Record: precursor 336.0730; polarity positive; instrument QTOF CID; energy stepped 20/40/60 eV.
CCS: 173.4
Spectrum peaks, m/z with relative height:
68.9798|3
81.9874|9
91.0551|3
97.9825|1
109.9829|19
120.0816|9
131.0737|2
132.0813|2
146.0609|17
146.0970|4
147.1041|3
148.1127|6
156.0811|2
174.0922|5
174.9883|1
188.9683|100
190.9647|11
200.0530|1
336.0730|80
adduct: [M+H]+
formula: C16H17NO3S2
smiles: c1c(C(=O)N2CCCc3ccc(C)cc32)csc1S(C)(=O)=O
name: 1-(5-methanesulfonylthiophene-3-carbonyl)-7-methyl-1,2,3,4-tetrahydroquinoline
